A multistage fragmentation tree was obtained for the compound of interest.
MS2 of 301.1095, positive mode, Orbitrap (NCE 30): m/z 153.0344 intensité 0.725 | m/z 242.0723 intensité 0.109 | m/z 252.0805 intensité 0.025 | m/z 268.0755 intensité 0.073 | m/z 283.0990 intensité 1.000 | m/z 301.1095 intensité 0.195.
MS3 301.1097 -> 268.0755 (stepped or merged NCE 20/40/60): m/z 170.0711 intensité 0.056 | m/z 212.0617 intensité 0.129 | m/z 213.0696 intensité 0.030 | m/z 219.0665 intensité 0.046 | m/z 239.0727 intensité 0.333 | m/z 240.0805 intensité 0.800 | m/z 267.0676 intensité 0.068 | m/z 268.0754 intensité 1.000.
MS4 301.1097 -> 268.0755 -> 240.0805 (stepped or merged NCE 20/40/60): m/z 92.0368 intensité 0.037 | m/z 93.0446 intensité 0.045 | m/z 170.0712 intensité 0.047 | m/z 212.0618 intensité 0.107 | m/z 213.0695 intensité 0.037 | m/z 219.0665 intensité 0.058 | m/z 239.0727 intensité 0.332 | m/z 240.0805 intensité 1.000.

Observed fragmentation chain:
C15H14FN4O2+ -(CH5O)-> C14H9FN4O+ -(CO)-> C13H9FN4+
Question: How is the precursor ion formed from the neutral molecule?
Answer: [M+H]+
Question: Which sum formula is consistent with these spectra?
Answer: C15H13FN4O2
Question: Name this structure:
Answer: 3-FLUORO-4-METHOXY-N-{3-METHYL-[1,2,4]TRIAZOLO[4,3-A]PYRIDIN-8-YL}BENZAMIDE
Question: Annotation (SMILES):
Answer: COc1ccc(C(=O)Nc2cccn3c(C)nnc23)cc1F
